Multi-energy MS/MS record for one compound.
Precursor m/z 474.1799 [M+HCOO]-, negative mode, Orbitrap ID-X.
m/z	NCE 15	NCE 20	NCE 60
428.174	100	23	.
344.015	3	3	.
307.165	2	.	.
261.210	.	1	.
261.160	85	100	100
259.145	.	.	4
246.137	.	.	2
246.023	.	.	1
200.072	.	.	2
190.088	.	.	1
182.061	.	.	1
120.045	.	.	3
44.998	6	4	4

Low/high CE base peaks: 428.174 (C23H27ClN3O3-) / 261.160 (C15H21N2O2-).
FRAGMENTS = 428.174 C23H27ClN3O3-, 261.160 C15H21N2O2-
FORMULA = C23H28ClN3O3
NAME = N1-(3-CHLORO-4-METHYLPHENYL)-N4-[(3-METHOXYPHENYL)METHYL]-4-METHYLPIPERIDINE-1,4-DICARBOXAMIDE
SMILES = COc1cccc(CNC(=O)C2(C)CCN(C(=O)Nc3ccc(C)c(Cl)c3)CC2)c1
